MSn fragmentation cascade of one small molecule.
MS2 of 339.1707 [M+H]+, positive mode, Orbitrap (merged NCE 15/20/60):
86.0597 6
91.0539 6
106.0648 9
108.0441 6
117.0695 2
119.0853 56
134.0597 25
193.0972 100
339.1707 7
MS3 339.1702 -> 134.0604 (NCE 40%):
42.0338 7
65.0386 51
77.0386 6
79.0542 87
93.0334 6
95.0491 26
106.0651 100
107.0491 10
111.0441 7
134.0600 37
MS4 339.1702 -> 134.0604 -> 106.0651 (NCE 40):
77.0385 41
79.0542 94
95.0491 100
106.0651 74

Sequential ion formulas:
C20H23N2O3+ -(C12H15NO2)-> C8H8NO+ -(CO)-> C7H8N+
Formula	C20H22N2O3
Smiles	CNC(=O)C1CN(C(=O)Cc2cc(C)ccc2C)c2ccccc2O1
